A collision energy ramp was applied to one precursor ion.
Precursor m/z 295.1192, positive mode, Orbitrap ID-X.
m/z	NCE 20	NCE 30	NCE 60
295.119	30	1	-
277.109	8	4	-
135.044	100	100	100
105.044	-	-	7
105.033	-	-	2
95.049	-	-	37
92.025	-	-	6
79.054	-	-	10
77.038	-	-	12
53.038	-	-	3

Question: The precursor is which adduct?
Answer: [M+H]+
Question: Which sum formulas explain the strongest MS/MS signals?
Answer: 135.044 C8H7O2+; 95.049 C6H7O+; 79.054 C6H7+; 77.038 C6H5+
Question: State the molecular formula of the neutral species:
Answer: C16H14N4O2
Question: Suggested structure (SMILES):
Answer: COc1ccccc1C(=O)Nc1cn[nH]c1-c1ccccn1
